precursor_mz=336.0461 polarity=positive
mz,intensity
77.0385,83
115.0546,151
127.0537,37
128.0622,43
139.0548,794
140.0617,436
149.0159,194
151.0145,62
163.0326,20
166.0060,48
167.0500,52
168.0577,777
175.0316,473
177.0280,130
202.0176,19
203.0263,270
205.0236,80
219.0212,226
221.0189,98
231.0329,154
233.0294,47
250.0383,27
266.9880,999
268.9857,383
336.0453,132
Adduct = [M+H-H2O]+
Formula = C16H16ClNO4S
Fragments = 266.9880 C12H8ClO3S+; 203.0263 C12H8ClO+; 175.0316 C11H8Cl+; 140.0617 C11H8+; 139.0548 C11H7+
Diagnostic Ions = 77.0385 = phenyl
Smiles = O=S(=O)(NC1(CO)CC1)c1ccc(Oc2ccccc2)c(Cl)c1
Instrument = Bruker timsTOF Pro 2
Collision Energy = 20/40/60 eV combined
Ccs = 181.1
